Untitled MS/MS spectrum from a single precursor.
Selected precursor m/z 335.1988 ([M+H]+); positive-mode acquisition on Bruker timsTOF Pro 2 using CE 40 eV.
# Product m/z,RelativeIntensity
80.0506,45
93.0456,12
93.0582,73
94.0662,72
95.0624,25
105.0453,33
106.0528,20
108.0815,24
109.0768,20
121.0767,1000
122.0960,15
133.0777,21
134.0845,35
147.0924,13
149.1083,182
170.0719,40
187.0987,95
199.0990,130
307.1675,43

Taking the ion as [M+H]+, the neutral mass is 335.1988 - 1.0073 = 334.1915 Da.
Against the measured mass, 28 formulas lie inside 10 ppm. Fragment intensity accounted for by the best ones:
C16H23FN6O -0.6 ppm, 93%
C19H22N6 +2.8 ppm, 91%
C16H26N6S -7.3 ppm, 88%
Rather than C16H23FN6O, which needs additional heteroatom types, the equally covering C19H22N6 is selected (+2.8 ppm, RDBE 12).
Key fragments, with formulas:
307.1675 C17H19N6+, loss of ethylene (C2H4)
199.0990 C11H11N4+, loss of C8H12N2
187.0987 C10H11N4+, loss of C9H12N2
170.0719 C10H8N3+, loss of C9H15N3
149.1083 C9H13N2+, loss of C10H10N4
134.0845 C8H10N2+, loss of C11H13N4
121.0767 C7H9N2+, loss of C12H14N4
93.0582 C6H7N+, loss of C13H16N5
80.0506 C5H6N+, loss of C14H17N5
Fragment-to-structure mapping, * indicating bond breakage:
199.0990 *CNc1cc(C)nc(-c2ccccn2)n1
187.0987 *Nc1cc(C)nc(-c2ccccn2)n1
170.0719 *c1cc(C)nc(-c2ccccn2)n1
149.1083 *Cc1c(C2CCC2)cnn1C
Answer: N-[(4-cyclobutyl-1-methyl-1H-pyrazol-5-yl)methyl]-6-methyl-2-(pyridin-2-yl)pyrimidin-4-amine; C19H22N6; Cc1cc(NCc2c(C3CCC3)cnn2C)nc(-c2ccccn2)n1
